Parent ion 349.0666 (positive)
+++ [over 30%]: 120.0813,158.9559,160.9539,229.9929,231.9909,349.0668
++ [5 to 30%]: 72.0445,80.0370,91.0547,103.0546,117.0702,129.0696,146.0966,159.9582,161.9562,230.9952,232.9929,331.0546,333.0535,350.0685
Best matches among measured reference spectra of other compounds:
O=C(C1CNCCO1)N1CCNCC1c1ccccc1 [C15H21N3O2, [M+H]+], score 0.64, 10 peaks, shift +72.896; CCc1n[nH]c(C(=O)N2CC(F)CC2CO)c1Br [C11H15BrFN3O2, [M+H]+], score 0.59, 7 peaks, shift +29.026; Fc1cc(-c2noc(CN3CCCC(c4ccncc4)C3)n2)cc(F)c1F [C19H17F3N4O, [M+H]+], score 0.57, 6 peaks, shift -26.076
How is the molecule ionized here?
[M+H]+
Deduce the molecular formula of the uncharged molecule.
C15H17BrN4O
Fragment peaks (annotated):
331.0546 C15H16BrN4+; 229.9929 C7H9BrN3O+; 158.9559 C4H4BrN2+; 129.0696 C10H9+; 120.0813 C8H10N+; 103.0546 C8H7+; 80.0370 C4H4N2+; 72.0445 C3H6NO+
Key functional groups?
amide, secondary amine, benzene ring, piperazine, pyrazole, aryl bromide
Give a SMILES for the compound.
O=C(Cn1cc(Br)cn1)N1CCNCC1c1ccccc1
Give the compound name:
2-(4-bromo-1H-pyrazol-1-yl)-1-(2-phenylpiperazin-1-yl)ethan-1-one
Instrument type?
Bruker timsTOF Pro 2
Which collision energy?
20/40/60 eV combined
Collision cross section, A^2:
175.7
